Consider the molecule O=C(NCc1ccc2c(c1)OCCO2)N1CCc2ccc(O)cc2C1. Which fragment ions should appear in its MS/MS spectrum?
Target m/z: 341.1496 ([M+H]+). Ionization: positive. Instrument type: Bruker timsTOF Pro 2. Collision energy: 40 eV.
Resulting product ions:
intense (over 30%): [149.0604	176.0714]
moderate (5 to 30%): [121.0650	123.0446	133.0652	158.0608]
faint (up to 5%): [77.0390	93.0702	105.0701	130.0652	131.0492	174.0918]
CCS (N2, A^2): 185.0
